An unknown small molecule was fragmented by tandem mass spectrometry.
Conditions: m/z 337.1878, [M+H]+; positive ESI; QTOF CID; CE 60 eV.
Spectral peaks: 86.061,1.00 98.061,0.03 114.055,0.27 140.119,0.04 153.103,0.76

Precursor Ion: C16H25N4O4+
Fragments: 153.103 C8H13N2O+, 140.119 C7H14N3+, 114.055 C5H8NO2+, 86.061 C4H8NO+
Formula: C16H24N4O4
Groups: amide; lactam; piperidine; morpholine
Smiles: CCc1nnc(C2CCCN(C(=O)CN3CCOCC3=O)C2C)o1
